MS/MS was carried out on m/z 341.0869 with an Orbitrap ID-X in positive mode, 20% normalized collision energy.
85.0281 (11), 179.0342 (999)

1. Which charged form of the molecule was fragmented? [M+H]+
2. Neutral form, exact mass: 340.0794
3. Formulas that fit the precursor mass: C15H16O9 (+0.6 ppm), C17H13FN4OS (+0.6 ppm), C14H20ClF2O3P (-3.1 ppm), C21H18Cl2 (+3.1 ppm); 47 CHNOPSFCl formulas within 5 ppm
4. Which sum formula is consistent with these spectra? C15H16O9
5. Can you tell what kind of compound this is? Coumarin glycosides
6. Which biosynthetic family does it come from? Shikimates and Phenylpropanoids / Coumarins
7. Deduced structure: O=c1ccc2ccc(O)c(OC3OC(CO)C(O)C(O)C3O)c2o1
8. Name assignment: Daphnetin-8-glucoside
9. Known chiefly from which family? Thymelaeaceae
